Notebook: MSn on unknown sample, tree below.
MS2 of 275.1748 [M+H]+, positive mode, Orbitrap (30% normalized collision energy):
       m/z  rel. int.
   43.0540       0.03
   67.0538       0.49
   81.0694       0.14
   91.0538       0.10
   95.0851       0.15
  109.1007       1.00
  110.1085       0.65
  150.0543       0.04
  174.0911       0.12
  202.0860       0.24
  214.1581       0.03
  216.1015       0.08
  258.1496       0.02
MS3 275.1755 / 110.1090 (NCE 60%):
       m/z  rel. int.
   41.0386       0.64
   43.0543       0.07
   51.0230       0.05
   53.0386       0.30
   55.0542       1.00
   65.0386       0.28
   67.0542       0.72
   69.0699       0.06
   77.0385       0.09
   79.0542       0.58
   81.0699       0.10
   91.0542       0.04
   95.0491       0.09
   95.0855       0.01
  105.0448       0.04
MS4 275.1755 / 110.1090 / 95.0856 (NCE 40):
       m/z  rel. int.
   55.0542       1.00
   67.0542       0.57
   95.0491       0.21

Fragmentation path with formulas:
C16H23N2O2+, minus C8H9N2O2 gives C8H14+, minus CH3 gives C7H11+
1. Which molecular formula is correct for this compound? C16H22N2O2
2. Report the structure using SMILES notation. COc1cc(OC2C(C)(C)C(N)C2(C)C)ccc1C#N
